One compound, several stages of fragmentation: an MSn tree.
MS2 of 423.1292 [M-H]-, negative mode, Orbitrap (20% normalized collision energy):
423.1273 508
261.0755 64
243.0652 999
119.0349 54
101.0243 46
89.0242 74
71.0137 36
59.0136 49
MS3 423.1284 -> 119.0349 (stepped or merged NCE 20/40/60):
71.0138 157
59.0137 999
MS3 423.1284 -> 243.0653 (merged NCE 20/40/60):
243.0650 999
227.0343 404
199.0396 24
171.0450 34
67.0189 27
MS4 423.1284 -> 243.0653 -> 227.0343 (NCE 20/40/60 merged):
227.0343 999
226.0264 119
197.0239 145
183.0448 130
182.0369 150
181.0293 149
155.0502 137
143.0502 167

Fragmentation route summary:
C20H23O10- -(C16H16O6)-> C4H7O4-
C20H23O10- -(C6H12O6)-> C14H11O4- -(CH4)-> C13H7O4-
Formula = C20H24O10
Smiles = CC(C)(OC1OC(CO)C(O)C(O)C1O)C1Cc2cc3ccc(=O)oc3c(O)c2O1
Name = Isorutarin
Main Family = Rutaceae
